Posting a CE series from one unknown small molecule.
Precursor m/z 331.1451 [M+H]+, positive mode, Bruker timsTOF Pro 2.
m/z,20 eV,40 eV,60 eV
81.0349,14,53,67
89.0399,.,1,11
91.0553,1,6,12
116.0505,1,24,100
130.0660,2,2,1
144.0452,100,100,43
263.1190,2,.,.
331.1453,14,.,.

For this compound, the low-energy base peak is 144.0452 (C9H6NO+) and the high-energy base peak is 116.0505 (C8H6N+).
Formula: C21H18N2O2. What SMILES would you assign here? O=C(c1ccc2cc[nH]c2c1)N(Cc1ccccc1)Cc1ccco1. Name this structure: N-benzyl-N-[(furan-2-yl)methyl]-1H-indole-6-carboxamide.
